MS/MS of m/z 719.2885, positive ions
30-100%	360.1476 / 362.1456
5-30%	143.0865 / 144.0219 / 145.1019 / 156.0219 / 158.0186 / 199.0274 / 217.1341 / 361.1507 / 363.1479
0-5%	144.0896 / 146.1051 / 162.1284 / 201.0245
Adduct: [2M+H]+
Formula: C19H22ClN3O2
Fragments: 360.1476 C19H23ClN3O2+; 217.1341 C13H17N2O+; 199.0274 C8H8ClN2O2+; 162.1284 C11H16N+; 156.0219 C7H7ClNO+; 145.1019 C11H13+; 144.0219 C6H7ClNO+; 143.0865 C11H11+
Groups: methoxy; urea; benzene ring; pyridine; aryl chloride
Smiles: C(=O)(NCc1cnc(OC)c(Cl)c1)N1CC(Cc2cccc(C)c2)C1
Instrument: Bruker timsTOF Pro 2
Collision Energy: 20/40/60 eV combined
Ccs: 261.9
